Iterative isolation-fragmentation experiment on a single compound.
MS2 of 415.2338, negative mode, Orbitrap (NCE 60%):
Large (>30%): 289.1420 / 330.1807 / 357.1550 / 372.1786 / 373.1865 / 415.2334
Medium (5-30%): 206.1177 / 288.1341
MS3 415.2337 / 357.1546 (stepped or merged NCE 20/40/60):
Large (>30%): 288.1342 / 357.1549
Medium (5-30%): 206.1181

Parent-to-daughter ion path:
C22H31N4O4-, minus C4H10 gives C18H21N4O4-
Question: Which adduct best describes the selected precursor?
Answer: [M-H]-
Question: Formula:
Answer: C22H32N4O4
Question: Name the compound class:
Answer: Imidazopyrimidines / Purines and purine derivatives
Question: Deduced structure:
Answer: CCCn1c(=O)c2[nH]c(C34CCC(CCC(=O)O)(CC3)CC4)nc2n(CCC)c1=O
Question: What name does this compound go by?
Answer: Tonapofylline
